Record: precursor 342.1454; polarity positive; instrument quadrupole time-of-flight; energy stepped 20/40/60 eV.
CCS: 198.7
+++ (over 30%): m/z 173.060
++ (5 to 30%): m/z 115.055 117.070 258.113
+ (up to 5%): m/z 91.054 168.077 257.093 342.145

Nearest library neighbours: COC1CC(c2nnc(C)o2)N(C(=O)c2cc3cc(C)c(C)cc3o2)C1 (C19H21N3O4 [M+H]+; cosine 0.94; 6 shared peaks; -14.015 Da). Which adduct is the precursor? [M+H]+. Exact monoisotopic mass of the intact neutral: 341.1376. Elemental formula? C18H19N3O4. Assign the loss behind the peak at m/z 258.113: C3H4N2O. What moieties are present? amide, benzene ring, morpholine, furan. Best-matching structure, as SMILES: Cc1nnc(C2COCCN2C(=O)c2cc3cc(C)c(C)cc3o2)o1.
